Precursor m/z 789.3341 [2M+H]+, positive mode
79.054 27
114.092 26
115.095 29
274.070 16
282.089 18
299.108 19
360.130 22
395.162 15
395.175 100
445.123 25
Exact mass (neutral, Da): 394.1617
Write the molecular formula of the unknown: C19H21F3N4O2
Which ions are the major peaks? 114.092 C6H12NO+, 79.054 C6H7+
Degrees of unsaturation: 10
Please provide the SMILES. CCc1c(NC(=O)NCC23CC(CO2)C3)cnn1-c1cccc(C(F)(F)F)c1
What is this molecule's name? 1-{5-ethyl-1-[3-(trifluoromethyl)phenyl]-1H-pyrazol-4-yl}-3-({2-oxabicyclo[2.1.1]hexan-1-yl}methyl)urea
MS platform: Bruker timsTOF Pro 2
Which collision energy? 60 eV
Collision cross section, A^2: 268.4
